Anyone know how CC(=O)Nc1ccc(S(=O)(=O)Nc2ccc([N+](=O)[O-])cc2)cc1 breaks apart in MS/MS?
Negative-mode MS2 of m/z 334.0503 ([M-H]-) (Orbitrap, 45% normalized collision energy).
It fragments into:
mass_to_charge: [136.0277,137.0356,334.0488,270.0876,227.0694,133.0533,134.0611,198.0226,149.0481,150.0560,122.0247,273.0331,228.0774,197.0717,302.0230,180.0692]
ab: [100,59,55,41,39,34,28,26,25,10,8,8,8,7,7,7]
